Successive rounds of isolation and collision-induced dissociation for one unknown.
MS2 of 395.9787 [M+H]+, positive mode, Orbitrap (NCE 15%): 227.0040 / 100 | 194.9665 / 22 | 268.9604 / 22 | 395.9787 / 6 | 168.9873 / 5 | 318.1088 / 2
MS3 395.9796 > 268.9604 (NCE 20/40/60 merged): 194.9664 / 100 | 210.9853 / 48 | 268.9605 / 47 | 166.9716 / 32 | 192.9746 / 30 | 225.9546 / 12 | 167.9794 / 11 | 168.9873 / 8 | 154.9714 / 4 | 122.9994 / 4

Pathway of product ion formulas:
C16H12Cl2N3OS2+ -(C6H6ClN)-> C10H6ClN2OS2+
FORMULA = C16H11Cl2N3OS2
SMILES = O=C(NNC(=S)Nc1ccc(Cl)cc1)c1sc2ccccc2c1Cl
